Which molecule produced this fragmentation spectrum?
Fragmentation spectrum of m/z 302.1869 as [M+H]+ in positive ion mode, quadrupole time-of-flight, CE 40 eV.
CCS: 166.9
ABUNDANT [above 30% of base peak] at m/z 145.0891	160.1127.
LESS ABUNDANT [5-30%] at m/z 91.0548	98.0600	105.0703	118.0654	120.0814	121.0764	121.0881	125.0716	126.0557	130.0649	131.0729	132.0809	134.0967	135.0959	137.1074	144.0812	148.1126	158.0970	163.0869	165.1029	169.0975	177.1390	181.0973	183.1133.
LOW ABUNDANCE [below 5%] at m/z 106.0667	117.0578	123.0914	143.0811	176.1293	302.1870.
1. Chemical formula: C17H23N3O2
2. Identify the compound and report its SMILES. CC1CN(C)c2ccccc2CN1C(=O)C1CCNC(=O)C1
3. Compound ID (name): 4-(1,3-dimethyl-2,3,4,5-tetrahydro-1H-1,4-benzodiazepine-4-carbonyl)piperidin-2-one
